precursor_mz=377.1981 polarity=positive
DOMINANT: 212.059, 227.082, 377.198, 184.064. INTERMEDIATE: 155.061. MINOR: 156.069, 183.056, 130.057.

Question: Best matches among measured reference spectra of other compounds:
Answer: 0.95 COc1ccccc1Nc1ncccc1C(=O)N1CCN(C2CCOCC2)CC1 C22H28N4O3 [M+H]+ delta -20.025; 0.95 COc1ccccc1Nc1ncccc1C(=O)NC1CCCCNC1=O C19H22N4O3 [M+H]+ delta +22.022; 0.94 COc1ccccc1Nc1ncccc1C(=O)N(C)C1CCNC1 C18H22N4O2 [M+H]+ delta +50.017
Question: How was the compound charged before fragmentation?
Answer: [M+H]+
Question: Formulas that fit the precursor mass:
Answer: C16H29ClF4N2O (+1.0 ppm), C22H24N4O2 (+2.4 ppm), C17H25ClN8 (+4.7 ppm), C18H20N10 (+9.5 ppm); 69 CHNOPSFCl formulas within 10 ppm
Question: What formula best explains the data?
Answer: C22H24N4O2
Question: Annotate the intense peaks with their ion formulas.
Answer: 227.082 C13H11N2O2+; 212.059 C12H8N2O2+; 184.064 C11H8N2O+; 156.069 C10H8N2+; 155.061 C10H7N2+
Question: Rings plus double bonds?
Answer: 13
Question: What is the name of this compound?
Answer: N-(2-methoxyphenyl)-3-[4-(1H-pyrrol-1-yl)piperidine-1-carbonyl]pyridin-2-amine
Question: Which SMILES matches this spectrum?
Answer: COc1ccccc1Nc1ncccc1C(=O)N1CCC(n2cccc2)CC1
Question: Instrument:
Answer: Bruker timsTOF Pro 2
Question: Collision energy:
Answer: 20/40/60 eV combined
Question: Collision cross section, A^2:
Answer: 194.2
